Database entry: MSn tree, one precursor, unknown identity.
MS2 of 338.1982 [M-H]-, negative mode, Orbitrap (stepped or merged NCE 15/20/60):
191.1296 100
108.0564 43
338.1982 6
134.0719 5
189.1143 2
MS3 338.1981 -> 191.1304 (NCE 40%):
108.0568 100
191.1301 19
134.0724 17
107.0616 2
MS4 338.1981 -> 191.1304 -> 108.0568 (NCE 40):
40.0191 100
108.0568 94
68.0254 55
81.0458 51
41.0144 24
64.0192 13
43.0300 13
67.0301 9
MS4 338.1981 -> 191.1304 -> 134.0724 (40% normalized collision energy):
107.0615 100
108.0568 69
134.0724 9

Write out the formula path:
C19H24N5O- -(C9H9NO)-> C10H15N4- -(C5H9N)-> C5H6N3-
C19H24N5O- -(C9H9NO)-> C10H15N4- -(C3H7N)-> C7H8N3-
Formula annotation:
C19H25N5O
Canonical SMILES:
Cc1cc(NC2CCN(C(=O)Nc3ccc(C)c(C)c3)CC2)ncn1
Name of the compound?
N-(3,4-Dimethylphenyl)-4-[(6-methylpyrimidin-4-yl)amino]piperidine-1-carboxamide
